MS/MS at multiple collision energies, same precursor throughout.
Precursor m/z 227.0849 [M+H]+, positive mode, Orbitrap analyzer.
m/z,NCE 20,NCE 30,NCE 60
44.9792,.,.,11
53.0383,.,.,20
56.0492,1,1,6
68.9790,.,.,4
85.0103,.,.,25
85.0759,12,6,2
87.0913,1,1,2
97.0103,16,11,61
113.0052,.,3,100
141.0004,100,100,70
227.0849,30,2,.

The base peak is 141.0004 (C6H5O2S+) when the collision energy is low and 113.0052 (C5H5OS+) when it is high.
FORMULA	C10H14N2O2S
SMILES	C1CN(Cc2ccc(C(=O)O)s2)CCN1
